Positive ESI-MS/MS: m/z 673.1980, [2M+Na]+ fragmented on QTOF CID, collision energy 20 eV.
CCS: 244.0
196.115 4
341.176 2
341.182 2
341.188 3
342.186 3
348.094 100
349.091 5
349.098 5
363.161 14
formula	C15H14F3N3O2
